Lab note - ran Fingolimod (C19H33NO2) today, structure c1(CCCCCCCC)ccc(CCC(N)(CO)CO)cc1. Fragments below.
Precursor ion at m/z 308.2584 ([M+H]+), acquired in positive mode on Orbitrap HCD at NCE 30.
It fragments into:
43.054:11 57.070:63 71.085:60 105.070:97 117.070:17 129.069:12 131.085:25 143.085:60 157.101:35 203.179:14 243.211:19 255.210:100
